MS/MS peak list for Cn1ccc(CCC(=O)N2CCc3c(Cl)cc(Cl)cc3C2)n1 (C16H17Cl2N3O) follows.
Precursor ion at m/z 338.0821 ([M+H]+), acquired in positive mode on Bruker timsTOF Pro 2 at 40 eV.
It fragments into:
+++, >30%	95.0610 [C5H7N2+]; 109.0766 [C6H9N2+]; 137.0714 [C7H9N2O+]
++, 5-30%	202.0191 [C9H10Cl2N+]
